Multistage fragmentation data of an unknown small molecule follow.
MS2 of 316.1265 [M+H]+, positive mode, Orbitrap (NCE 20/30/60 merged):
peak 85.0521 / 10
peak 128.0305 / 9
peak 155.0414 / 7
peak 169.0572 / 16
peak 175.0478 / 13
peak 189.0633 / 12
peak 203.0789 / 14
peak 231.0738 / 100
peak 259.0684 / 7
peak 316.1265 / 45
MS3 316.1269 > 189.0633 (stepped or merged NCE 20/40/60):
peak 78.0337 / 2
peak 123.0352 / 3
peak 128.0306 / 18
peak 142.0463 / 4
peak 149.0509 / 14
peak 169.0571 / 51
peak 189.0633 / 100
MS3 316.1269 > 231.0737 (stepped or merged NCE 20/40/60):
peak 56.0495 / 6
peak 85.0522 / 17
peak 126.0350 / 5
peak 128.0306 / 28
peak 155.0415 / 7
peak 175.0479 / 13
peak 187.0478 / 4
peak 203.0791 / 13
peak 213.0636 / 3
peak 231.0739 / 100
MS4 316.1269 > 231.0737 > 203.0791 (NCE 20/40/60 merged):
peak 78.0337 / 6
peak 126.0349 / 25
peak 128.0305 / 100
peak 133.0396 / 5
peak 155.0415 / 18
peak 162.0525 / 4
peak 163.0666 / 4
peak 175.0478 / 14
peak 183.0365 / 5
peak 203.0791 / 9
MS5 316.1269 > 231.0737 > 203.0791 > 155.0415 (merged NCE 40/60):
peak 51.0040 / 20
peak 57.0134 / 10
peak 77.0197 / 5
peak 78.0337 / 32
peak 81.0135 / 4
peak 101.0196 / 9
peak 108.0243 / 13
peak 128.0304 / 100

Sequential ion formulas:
C14H17F3N3O2+ -(C6H9NO2)-> C8H8F3N2+
C14H17F3N3O2+ -(C4H7NO)-> C10H10F3N2O+ -(CO)-> C9H10F3N2+ -(C2H5F)-> C7H5F2N2+
Q: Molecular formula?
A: C14H16F3N3O2
Q: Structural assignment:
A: FC(F)(F)c1cccnc1N1CCOC(C(=O)NC2CC2)C1
Q: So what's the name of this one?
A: N-cyclopropyl-4-[3-(trifluoromethyl)pyridin-2-yl]morpholine-2-carboxamide
